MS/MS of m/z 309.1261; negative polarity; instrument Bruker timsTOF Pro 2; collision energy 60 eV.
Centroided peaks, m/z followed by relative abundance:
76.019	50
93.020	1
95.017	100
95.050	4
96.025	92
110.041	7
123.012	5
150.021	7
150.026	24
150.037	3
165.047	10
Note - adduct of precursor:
[M-H]-
What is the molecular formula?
C15H19FN2O4
Compound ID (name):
3-ethoxy-1-(5-fluoropyridine-2-amido)-2,2-dimethylcyclobutane-1-carboxylic acid
Q: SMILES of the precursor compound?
CCOC1CC(NC(=O)c2ccc(F)cn2)(C(=O)O)C1(C)C
